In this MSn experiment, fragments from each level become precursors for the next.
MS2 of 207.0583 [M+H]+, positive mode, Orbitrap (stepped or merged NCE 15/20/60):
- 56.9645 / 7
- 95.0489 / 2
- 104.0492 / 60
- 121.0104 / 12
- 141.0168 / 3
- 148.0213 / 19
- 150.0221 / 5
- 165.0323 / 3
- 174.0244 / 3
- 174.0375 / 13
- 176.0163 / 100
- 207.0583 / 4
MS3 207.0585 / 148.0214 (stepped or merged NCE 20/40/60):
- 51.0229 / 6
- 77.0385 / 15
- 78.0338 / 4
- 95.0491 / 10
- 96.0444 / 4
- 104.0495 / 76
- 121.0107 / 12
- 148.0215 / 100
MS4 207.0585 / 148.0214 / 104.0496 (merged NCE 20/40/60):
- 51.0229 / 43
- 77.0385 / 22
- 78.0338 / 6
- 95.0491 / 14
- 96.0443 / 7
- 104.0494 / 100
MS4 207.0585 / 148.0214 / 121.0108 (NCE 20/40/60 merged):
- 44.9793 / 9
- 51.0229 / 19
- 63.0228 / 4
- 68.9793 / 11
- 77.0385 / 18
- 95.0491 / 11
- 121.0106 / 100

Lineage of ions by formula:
C10H11N2OS+, minus C2H5NO gives C8H6NS+, minus CS gives C7H6N+
C10H11N2OS+, minus C2H5NO gives C8H6NS+, minus CHN gives C7H5S+
Formula	C10H10N2OS
Smiles	CNC(=O)c1sccc1-n1cccc1
